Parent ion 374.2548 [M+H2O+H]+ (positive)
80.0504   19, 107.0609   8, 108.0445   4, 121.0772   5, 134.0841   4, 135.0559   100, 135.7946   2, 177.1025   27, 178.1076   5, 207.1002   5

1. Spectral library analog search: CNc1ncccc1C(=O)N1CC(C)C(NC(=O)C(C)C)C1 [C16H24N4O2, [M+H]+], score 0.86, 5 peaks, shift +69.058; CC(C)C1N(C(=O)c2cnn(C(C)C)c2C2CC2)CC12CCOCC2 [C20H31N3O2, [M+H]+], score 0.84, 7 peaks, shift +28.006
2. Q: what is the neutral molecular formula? C20H29N5O
3. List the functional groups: tertiary amine; urea; benzene ring; piperidine; imidazole
4. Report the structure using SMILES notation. CC(C)N1CCCC(CNC(=O)NCc2ccccc2-n2ccnc2)C1
5. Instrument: Bruker timsTOF Pro 2
6. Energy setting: 60 eV
7. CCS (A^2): 207.7
